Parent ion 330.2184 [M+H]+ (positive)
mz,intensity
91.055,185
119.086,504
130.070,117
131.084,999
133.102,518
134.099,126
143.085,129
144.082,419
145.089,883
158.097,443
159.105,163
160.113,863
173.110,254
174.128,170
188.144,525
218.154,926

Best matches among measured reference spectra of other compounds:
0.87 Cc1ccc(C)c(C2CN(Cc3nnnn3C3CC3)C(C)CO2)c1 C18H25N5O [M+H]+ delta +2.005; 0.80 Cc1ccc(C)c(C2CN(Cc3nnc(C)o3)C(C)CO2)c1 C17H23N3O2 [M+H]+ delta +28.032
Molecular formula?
C19H27N3O2
Write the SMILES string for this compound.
o1nc(CN2CC(c3cc(C)ccc3C)OCC2C)nc1CCC
Which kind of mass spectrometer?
Bruker timsTOF Pro 2
CE:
40 eV
